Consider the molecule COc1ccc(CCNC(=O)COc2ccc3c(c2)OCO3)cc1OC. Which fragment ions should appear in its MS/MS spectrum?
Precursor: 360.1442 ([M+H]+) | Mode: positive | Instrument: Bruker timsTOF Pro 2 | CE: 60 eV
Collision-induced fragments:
(77.039, 78%)  (91.055, 82%)  (103.055, 75%)  (121.066, 80%)  (134.073, 81%)  (135.045, 86%)  (137.024, 84%)  (150.068, 100%).
CCS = 188.5
